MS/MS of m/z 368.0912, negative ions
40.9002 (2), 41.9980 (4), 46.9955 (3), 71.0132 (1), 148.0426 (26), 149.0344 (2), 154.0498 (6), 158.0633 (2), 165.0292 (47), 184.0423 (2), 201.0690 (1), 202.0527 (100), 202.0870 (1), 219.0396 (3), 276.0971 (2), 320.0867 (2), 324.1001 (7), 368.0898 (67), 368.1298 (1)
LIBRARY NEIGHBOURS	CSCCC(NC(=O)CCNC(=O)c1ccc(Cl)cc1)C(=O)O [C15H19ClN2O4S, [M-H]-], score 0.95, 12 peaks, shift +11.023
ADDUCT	[M-H]-
FORMULA	C15H19N3O6S
FRAGMENTS	202.0527 C8H12NO3S-; 165.0292 C7H5N2O3-; 148.0426 C5H10NO2S-
SMILES	CSCCC(NC(=O)CCNC(=O)c1ccc([N+](=O)[O-])cc1)C(=O)O
INSTRUMENT	Orbitrap ID-X
COLLISION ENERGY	20% (normalized)
